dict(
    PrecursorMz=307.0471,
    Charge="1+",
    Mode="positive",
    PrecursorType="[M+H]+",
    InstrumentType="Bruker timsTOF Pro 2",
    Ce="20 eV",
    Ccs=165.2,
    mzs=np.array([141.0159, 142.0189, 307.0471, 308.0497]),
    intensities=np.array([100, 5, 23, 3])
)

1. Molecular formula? C13H8F2N4OS
2. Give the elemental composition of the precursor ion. C13H9F2N4OS+
3. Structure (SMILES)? O=C(Nc1nnc(-c2cccs2)[nH]1)c1cccc(F)c1F
